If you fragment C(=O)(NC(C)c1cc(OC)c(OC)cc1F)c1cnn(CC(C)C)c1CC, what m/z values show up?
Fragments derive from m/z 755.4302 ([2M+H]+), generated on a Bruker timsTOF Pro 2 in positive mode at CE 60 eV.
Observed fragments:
1) [140.0825, 3]
2) [179.1182, 21] C10H15N2O+
3) [183.0820, 100] C10H12FO2+
4) [196.1444, 7] C10H18N3O+
5) [378.2193, 29] C20H29FN3O3+
Ion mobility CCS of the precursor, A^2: 278.3
